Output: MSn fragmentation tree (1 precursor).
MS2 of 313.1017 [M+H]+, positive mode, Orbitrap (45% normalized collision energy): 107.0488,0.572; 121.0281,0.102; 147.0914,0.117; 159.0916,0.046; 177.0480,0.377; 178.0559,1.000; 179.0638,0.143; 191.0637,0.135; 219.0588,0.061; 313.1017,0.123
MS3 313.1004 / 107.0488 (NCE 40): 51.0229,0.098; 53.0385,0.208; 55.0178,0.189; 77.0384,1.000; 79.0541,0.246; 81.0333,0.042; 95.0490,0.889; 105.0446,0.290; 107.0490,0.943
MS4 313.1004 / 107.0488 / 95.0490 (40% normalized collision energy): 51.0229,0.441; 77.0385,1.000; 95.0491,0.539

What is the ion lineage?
C17H17N2O2S+, minus C10H10N2OS gives C7H7O+, minus C gives C6H7O+
What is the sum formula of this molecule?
C17H16N2O2S
Structure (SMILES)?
Cc1cc2nc(SCC(=O)c3ccc(O)cc3)[nH]c2cc1C
